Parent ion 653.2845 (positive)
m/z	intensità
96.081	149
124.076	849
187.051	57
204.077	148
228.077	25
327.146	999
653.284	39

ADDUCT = [2M+H]+
NEUTRAL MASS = 326.1379
FORMULA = C17H18N4O3
SMILES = C1(NC(=O)c2cccc(-c3nnc(C)o3)c2)CC(=O)N(C2CC2)C1
INSTRUMENT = Bruker timsTOF Pro 2
COLLISION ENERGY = 20/40/60 eV combined
CCS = 247.2
